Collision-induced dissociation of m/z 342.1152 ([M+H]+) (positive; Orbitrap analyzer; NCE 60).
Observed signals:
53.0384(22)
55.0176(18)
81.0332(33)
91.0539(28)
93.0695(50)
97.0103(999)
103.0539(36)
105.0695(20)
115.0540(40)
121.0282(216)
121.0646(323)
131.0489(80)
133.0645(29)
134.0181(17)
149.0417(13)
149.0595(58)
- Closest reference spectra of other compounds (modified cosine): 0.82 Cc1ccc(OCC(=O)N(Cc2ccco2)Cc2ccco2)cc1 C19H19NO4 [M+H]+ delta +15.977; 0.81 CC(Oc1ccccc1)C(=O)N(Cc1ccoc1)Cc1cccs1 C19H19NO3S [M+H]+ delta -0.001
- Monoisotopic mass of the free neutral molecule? 341.1086
- Which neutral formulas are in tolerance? C11H23N3O5S2 (0.0 ppm), C9H17F2N7O3S (-0.7 ppm), C16H17F2NO5 (+1.3 ppm), C19H19NO3S (-1.9 ppm), C9H20ClF4N5S (+4.4 ppm); 35 CHNOPSFCl formulas within 5 ppm
- Which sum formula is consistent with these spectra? C19H19NO3S
- Major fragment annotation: 149.0595 C9H9O2+, 131.0489 C9H7O+, 121.0646 C8H9O+, 121.0282 C7H5O2+, 97.0103 C5H5S+
- Precursor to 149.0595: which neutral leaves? C10H11NOS
- Report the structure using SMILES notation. CCOc1ccccc1C(=O)N(Cc1ccoc1)Cc1cccs1
